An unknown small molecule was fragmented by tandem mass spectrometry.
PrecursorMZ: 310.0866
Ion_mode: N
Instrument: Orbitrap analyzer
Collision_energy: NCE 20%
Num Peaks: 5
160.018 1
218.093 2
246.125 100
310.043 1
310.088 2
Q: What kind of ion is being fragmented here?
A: [M-H]-
Q: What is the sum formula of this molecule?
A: C13H17N3O4S
Q: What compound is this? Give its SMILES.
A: CNS(=O)(=O)c1ccc(C(=O)N2CCOCC23CC3)cn1
